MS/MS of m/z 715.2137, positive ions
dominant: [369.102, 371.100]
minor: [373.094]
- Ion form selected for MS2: [2M+Na]+
- Neutral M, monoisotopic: 346.1118
- Assigned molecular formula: C15H23ClN2O3S
- Instrument: Bruker timsTOF Pro 2
- Energy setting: 40 eV
- CCS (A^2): 256.1
